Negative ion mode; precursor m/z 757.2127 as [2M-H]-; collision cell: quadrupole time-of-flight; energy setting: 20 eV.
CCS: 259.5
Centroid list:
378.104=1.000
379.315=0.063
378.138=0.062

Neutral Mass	379.1103
Formula	C19H17N5O2S
Precursor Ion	C38H33N10O4S2-
